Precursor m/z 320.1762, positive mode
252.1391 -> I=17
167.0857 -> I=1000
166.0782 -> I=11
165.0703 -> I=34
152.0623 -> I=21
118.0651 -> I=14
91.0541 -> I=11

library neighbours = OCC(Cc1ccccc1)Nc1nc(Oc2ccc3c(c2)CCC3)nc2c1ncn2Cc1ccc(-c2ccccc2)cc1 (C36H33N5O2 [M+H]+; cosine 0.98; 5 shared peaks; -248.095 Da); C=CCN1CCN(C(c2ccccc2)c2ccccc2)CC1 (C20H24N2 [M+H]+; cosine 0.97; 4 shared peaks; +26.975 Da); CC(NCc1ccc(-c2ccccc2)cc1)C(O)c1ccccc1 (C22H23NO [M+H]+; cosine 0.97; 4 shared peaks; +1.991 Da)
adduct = [M+H]+
neutral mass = 319.1685
formula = C20H21N3O
fragments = 167.0857 C13H11+; 165.0703 C13H9+
groups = amide; benzene ring; imidazole
smiles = O=C(NCCCn1ccnc1)C(c1ccccc1)c1ccccc1
name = N-[3-(1H-imidazol-1-yl)propyl]-2,2-diphenylacetamide
instrument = Orbitrap ID-X
collision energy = 60% (normalized)
